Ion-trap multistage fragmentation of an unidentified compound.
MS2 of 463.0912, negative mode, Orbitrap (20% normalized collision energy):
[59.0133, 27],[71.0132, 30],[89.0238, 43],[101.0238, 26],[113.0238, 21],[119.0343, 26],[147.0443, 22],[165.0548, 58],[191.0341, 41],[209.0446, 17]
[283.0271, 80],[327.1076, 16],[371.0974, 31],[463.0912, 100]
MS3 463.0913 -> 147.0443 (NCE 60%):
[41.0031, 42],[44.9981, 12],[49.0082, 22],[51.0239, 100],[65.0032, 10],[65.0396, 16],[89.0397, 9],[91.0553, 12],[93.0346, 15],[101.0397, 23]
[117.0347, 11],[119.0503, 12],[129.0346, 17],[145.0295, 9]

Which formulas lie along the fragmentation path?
C18H23O12S- -(C9H16O10S)-> C9H7O2-
1. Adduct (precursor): [M-H]-
2. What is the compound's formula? C18H24O12S
3. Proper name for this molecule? paederosidic acid
4. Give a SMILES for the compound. CSC(=O)OCC1=CC(O)C2C(C(=O)O)=COC(OC3OC(CO)C(O)C(O)C3O)C12
